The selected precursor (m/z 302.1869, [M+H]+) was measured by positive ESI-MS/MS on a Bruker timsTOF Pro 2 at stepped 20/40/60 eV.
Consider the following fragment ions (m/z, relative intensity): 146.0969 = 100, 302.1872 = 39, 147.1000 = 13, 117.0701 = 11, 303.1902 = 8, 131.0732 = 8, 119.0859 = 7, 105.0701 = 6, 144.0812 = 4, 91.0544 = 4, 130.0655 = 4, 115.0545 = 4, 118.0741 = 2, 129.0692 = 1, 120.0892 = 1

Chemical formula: C17H23N3O2. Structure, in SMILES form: NC(=O)C1CCN(C(=O)CN2CCc3ccccc3C2)CC1.
